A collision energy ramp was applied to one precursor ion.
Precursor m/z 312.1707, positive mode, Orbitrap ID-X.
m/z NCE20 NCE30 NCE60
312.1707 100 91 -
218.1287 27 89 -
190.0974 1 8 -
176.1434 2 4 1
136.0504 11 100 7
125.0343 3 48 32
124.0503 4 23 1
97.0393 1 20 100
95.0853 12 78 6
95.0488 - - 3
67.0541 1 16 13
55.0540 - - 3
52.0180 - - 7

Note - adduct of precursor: [M+H]+. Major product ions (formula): 218.1287 C12H16N3O+, 136.0504 C6H6N3O+, 124.0503 C5H6N3O+, 95.0853 C7H11+, 67.0541 C5H7+. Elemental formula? C18H21N3O2. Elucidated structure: O=C(c1cnccn1)N1CCC(CCOc2ccccc2)CC1. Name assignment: 2-[4-(2-PHENOXYETHYL)PIPERIDINE-1-CARBONYL]PYRAZINE.
